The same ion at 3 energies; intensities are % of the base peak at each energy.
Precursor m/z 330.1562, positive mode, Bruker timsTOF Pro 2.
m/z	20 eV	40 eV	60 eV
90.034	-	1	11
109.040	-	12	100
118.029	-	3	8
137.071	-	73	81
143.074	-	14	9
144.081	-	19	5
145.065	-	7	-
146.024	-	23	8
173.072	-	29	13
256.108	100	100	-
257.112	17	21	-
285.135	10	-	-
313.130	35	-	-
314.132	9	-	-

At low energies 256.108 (C14H14N3O2+) dominates the spectrum; 109.040 (C5H5N2O+) does so at high energies.
{"adduct": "[M+H]+", "formula": "C16H19N5O3", "smiles": "CCn1nc(C)cc1C(=O)Nc1cccc(C(=O)NCC(N)=O)c1"}
